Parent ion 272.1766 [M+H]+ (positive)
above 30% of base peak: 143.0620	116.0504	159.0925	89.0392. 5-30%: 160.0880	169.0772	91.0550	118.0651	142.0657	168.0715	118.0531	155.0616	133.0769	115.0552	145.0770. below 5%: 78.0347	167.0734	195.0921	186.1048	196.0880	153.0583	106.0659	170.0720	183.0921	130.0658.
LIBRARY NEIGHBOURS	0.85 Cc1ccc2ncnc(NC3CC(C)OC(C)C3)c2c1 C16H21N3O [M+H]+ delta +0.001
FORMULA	C16H21N3O
NAME	6-methyl-N-[(1s,3s)-3-(propan-2-yloxy)cyclobutyl]quinazolin-4-amine
SMILES	Cc1ccc2ncnc(NC3CC(OC(C)C)C3)c2c1
INSTRUMENT	Bruker timsTOF Pro 2
COLLISION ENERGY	60 eV
CCS	164.8
